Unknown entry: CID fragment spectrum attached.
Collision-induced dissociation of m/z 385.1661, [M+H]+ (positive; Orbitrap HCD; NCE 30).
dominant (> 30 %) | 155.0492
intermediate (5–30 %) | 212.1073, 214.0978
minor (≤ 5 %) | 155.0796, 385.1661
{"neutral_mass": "384.1586", "precursor_ion": "C23H21N4O2+", "fragments": "214.0978 C12H12N3O+, 212.1073 C14H14NO+, 155.0492 C11H7O+", "formula": "C23H20N4O2", "rdbe": "16", "smiles": "c1(C(=O)NCCCn2nc(-c3ccncc3)ccc2=O)ccc2ccccc2c1"}
